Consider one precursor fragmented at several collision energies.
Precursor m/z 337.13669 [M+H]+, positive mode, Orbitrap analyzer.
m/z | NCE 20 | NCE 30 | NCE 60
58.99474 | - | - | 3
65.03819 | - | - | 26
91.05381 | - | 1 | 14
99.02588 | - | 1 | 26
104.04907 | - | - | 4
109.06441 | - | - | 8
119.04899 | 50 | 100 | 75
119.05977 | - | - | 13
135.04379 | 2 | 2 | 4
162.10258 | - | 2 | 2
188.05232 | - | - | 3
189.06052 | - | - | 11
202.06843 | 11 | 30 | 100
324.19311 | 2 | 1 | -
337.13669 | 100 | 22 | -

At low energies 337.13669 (C20H21N2OS+) dominates the spectrum; 202.06843 (C12H12NS+) does so at high energies.
Which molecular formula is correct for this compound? C20H20N2OS. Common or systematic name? 4-methyl-N-[2-(4-methyl-2-phenyl-1,3-thiazol-5-yl)ethyl]benzamide. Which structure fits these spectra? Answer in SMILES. c1cc(C(=O)NCCc2sc(-c3ccccc3)nc2C)ccc1C.
